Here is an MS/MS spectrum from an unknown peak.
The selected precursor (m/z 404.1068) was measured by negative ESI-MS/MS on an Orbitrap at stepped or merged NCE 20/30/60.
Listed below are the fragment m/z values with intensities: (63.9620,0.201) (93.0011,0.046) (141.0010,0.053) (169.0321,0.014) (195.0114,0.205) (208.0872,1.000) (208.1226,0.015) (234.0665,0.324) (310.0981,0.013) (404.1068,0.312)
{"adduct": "[M-H]-", "neutral_mass": "405.1147", "precursor_ion": "C22H18N3O3S-", "fragments": "234.0665 C14H8N3O-; 208.0872 C13H10N3-; 195.0114 C9H7O3S-; 141.0010 C6H5O2S-; 63.9620 O2S-", "formula": "C22H19N3O3S", "rdbe": "15", "groups": "amide, benzene ring, imidazole", "smiles": "CCS(=O)(=O)c1ccccc1C(=O)Nc1ccccc1-c1nc2ccccc2[nH]1"}
